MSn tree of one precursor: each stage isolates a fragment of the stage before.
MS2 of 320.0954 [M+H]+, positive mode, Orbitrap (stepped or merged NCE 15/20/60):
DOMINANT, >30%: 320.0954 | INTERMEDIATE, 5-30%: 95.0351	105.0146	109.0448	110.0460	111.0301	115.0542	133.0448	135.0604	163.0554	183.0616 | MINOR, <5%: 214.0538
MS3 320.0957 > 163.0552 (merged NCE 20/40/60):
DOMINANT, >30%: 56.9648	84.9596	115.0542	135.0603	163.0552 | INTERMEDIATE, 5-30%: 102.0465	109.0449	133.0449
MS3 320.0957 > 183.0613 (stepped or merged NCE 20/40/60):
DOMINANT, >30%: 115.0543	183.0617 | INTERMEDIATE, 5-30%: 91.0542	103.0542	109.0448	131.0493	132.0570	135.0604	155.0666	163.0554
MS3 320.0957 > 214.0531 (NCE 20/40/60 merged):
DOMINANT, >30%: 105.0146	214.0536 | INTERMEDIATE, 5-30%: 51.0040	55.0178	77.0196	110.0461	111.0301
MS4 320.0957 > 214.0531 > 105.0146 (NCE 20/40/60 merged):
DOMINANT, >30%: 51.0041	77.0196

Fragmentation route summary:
C14H12F2N5O2+ -(C4H4FN5O)-> C10H8FO+
C14H12F2N5O2+ -(C4H3N5O)-> C10H9F2O+
C14H12F2N5O2+ -(C7H6O)-> C7H6F2N5O+ -(C3H3N5)-> C4H3F2O+
What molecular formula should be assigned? C14H11F2N5O2. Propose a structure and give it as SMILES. FC(F)C1Oc2ccccc2CC1c1nc(-c2ncn[nH]2)no1.
